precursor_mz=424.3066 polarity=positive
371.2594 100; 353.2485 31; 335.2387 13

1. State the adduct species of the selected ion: [M+NH4]+
2. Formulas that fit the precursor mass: C15H32F2N10O (-0.2 ppm), C25H34N4O (-1.2 ppm), C24H38O5 (+2.1 ppm), C22H35FN4O2 (-4.0 ppm); 16 CHNOPSFCl formulas within 5 ppm
3. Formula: C24H38O5
4. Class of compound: Lipids and lipid-like molecules > Steroids and steroid derivatives > Bile acids, alcohols and derivatives
5. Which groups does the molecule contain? carboxylic acid, ketone, alcohol, steroid-type tetracycle
6. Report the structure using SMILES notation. CC(CCC(=O)O)C1CCC2C3C(O)CC4CC(=O)CCC4(C)C3CC(O)C12C
7. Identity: 7 alpha,12alpha-Dihydroxy-3-ketocholanic acid
8. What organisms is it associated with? Pimelobacter simplex
9. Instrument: Orbitrap ID-X
10. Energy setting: NCE 30
